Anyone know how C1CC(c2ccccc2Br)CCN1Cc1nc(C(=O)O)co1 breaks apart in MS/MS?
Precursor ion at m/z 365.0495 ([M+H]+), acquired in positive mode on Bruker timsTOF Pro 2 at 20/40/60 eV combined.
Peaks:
pico m/z 365.0504, int. 17 <C16H18BrN2O3+>
pico m/z 252.0390, int. 100 <C12H15BrN+>
pico m/z 130.0781, int. 14 <C10H10+>
pico m/z 129.0702, int. 8 <C10H9+>
pico m/z 115.0545, int. 4 <C9H7+>
